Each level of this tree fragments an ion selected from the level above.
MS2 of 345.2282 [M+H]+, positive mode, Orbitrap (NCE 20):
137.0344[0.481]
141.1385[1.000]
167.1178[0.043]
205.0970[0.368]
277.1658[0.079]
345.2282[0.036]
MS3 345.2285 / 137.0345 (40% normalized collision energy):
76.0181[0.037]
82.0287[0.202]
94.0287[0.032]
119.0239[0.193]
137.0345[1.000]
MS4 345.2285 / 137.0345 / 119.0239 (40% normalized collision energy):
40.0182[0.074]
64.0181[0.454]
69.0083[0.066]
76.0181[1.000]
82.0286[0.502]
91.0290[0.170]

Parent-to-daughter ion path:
C19H29N4O2+, minus C13H24N2 gives C6H5N2O2+, minus H2O gives C6H3N2O+
{"formula": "C19H28N4O2", "smiles": "O=C(Nc1ccc(OC2CCCC2)nc1)N1CCC(N2CCCC2)C1", "name": "N-[6-(cyclopentyloxy)pyridin-3-yl]-[1,3'-bipyrrolidine]-1'-carboxamide"}
